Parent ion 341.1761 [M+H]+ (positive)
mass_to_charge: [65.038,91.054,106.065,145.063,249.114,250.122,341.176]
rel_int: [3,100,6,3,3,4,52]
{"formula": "C22H20N4", "fragments": "250.122 C15H14N4+, 249.114 C15H13N4+, 145.063 C8H7N3+, 106.065 C7H8N+, 91.054 C7H7+", "diagnostic_ions": "91.054 = benzyl/tropylium", "class": "Organoheterocyclic compounds > Diazanaphthalenes > Benzodiazines", "name": "DBeQ", "smiles": "c1ccc2c(NCc3ccccc3)nc(NCc3ccccc3)nc2c1", "instrument": "Orbitrap ID-X", "collision_energy": "NCE 20/45/60 merged"}
